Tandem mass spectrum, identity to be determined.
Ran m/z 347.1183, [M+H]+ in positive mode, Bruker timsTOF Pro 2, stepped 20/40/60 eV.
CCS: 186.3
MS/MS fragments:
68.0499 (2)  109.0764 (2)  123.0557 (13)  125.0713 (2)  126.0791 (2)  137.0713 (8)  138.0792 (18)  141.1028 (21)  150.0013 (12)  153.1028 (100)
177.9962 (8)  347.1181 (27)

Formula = C16H18N4O3S
Smiles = CCc1nn(C)c(OC)c1CNC(=O)c1cnc(-c2ccco2)s1
